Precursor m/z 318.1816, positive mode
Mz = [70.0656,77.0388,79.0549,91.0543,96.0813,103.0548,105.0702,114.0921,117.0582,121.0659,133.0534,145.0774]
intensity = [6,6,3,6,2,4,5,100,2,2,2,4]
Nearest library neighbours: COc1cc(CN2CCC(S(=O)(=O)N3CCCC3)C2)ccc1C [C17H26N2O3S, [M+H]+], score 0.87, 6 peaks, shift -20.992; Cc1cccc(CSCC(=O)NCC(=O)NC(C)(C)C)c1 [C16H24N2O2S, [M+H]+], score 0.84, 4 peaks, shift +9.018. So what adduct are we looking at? [M+H]+. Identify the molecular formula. C17H23N3O3. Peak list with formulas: 114.0921 C6H12NO+; 105.0702 C8H9+; 91.0543 C7H7+; 77.0388 C6H5+; 70.0656 C4H8N+. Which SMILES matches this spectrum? Cc1cc(C)cc(OCc2noc(CN(CCO)C3CC3)n2)c1. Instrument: Bruker timsTOF Pro 2. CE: 60 eV. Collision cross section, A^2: 171.6.
